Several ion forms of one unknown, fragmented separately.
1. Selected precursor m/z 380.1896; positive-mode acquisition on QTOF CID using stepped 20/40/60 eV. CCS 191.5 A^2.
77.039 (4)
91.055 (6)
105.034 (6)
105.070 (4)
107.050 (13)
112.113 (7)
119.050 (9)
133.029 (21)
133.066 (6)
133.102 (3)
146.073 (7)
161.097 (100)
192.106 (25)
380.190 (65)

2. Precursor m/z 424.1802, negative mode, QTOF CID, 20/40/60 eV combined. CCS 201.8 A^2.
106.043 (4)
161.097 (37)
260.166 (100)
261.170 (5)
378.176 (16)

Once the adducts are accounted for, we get 379.1823 from 380.1896 as [M+H]+, 379.1820 from 424.1802 as [M+HCOO]-.
Elemental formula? C20H29NO4S. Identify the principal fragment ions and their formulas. from the [M+H]+ precursor, 192.106 C8H18NO2S+; 161.097 C11H13O+; 133.029 C8H5O2+; 119.050 C8H7O+; 107.050 C7H7O+. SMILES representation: CCCCN(C(=O)C1CC(C)(C)Oc2ccccc21)C1CCS(=O)(=O)C1. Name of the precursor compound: N-butyl-N-(1,1-dioxo-1lambda6-thiolan-3-yl)-2,2-dimethyl-3,4-dihydro-2H-1-benzopyran-4-carboxamide.
